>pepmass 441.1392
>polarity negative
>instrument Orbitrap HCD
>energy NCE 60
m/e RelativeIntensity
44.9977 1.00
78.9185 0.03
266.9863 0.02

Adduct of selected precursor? [M+HCOO]-
Candidate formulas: C9H21F4N8O3P (-0.1 ppm), C18H19F3N4O3 (+0.2 ppm), C16H16N10O3 (+0.8 ppm), C11H16F4N10O2 (+4.1 ppm); 75 CHNOPSFCl formulas within 5 ppm
State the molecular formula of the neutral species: C18H19F3N4O3
Moieties: amide; methoxy; benzene ring; piperazine; trifluoromethyl
Annotated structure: COc1cccc(C(=O)N2CCN(c3ccc(C(F)(F)F)nn3)CC2)c1OC
